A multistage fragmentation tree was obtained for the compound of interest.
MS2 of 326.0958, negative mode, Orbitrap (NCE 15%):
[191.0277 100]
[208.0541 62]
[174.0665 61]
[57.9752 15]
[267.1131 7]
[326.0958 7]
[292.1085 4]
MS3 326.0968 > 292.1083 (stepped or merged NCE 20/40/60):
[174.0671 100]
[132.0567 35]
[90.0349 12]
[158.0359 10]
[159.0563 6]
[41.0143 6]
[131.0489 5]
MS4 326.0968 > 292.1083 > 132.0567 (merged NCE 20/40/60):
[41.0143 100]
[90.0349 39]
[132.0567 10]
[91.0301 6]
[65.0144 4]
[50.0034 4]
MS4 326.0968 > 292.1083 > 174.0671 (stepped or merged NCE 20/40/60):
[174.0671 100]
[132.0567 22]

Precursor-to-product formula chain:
C17H16N3O2S- -(H2S)-> C17H14N3O2-
Question: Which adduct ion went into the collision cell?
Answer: [M-H]-
Question: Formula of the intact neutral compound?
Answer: C17H17N3O2S
Question: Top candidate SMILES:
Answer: CC(=O)Nc1cccc(NC(=S)NC(=O)Cc2ccccc2)c1
Question: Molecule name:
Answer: N-[3-({[(phenylacetyl)amino]carbothioyl}amino)phenyl]acetamide
